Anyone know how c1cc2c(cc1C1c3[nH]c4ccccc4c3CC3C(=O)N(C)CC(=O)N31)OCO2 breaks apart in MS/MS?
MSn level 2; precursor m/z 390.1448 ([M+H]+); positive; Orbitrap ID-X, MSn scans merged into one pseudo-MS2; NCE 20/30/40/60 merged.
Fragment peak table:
strong (>30%): 135.044 169.076 268.108
medium (5-30%): 51.023 77.038 79.054 95.049 105.033 115.054 140.049 168.068 176.062 197.071 204.081 205.088 232.075 240.113 262.086
weak (<5%): 203.073
